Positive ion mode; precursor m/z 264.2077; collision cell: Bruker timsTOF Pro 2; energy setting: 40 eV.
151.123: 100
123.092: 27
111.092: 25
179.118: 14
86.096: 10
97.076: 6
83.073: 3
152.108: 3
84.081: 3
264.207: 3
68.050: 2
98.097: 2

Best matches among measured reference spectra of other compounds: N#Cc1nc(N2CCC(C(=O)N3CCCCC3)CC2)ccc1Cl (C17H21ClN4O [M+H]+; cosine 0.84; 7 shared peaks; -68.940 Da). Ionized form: [M+H]+. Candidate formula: C15H25N3O. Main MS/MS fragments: 179.118 C10H15N2O+; 151.123 C9H15N2+; 123.092 C7H11N2+; 111.092 C6H11N2+; 97.076 C5H9N2+; 86.096 C5H12N+; 83.073 C5H9N+. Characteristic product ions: 84.081 = tetrahydropyridinium (piperidine type). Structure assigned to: 4-[4-(piperidine-1-carbonyl)piperidin-1-yl]butanenitrile. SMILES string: N#CCCCN1CCC(C(=O)N2CCCCC2)CC1.
